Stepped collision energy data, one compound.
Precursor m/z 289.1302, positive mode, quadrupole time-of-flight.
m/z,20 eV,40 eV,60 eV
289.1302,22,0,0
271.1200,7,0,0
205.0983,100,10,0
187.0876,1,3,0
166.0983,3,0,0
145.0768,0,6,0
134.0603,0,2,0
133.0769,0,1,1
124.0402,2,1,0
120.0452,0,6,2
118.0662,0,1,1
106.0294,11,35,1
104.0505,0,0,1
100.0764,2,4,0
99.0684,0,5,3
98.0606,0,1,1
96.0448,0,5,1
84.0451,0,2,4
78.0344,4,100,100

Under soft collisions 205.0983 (C11H13N2O2+) leads; under hard collisions 78.0344 (C5H4N+) leads.
Anyone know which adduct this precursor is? [M+H]+
What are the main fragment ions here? 205.0983 C11H13N2O2+; 106.0294 C6H4NO+; 78.0344 C5H4N+
Formula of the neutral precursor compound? C14H16N4O3
Putative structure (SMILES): Cc1noc(C2C(C)OCCN2C(=O)c2ccccn2)n1
